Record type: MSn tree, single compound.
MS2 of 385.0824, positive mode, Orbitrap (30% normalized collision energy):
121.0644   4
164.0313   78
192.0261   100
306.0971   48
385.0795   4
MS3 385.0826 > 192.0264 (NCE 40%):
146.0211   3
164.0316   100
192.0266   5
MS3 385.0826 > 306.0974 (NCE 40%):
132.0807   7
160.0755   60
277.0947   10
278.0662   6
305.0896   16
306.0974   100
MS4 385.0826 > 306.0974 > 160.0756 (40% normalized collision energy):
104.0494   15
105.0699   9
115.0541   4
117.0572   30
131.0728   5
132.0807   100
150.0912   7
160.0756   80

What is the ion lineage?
C17H16F3N2O3S+ -(CH3O2S)-> C16H13F3N2O+ -(C6H3F3N)-> C10H10NO+
PRECURSOR_TYPE: [M+H]+. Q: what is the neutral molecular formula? C17H15F3N2O3S. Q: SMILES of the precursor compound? CS(=O)(=O)c1ccc2c(c1)N(C(=O)c1ccc(C(F)(F)F)cn1)CCC2.
